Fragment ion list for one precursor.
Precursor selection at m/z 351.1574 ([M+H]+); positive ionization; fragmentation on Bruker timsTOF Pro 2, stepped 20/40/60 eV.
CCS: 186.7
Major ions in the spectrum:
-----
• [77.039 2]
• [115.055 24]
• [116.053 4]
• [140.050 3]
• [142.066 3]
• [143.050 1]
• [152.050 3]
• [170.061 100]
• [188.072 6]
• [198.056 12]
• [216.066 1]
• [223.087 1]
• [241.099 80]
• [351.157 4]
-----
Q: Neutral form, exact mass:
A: 350.1491
Q: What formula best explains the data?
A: C18H18N6O2
Q: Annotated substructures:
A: amide; benzene ring; pyridine
Q: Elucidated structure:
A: C(=O)(NC(C)c1nnnn1C1CC1)c1cc(Oc2ccccc2)ccn1
